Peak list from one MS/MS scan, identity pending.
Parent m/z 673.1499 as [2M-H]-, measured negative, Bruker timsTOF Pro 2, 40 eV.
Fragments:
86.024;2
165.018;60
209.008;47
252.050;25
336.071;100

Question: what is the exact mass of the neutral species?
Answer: 337.0784
Question: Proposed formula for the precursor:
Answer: C32H31F2N2O8S2-
Question: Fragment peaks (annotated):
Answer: 336.071 C16H15FNO4S-; 252.050 C12H11FNO2S-; 165.018 C9H6FS-
Question: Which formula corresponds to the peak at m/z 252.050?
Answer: C12H11FNO2S-
Question: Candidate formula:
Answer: C16H16FNO4S
Question: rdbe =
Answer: 9
Question: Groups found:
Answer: carboxylic acid; amide; benzene ring; morpholine; thiophene; aryl fluoride
Question: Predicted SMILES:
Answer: Cc1c(C(=O)N2CCOC(CC(=O)O)C2)sc2ccc(F)cc12
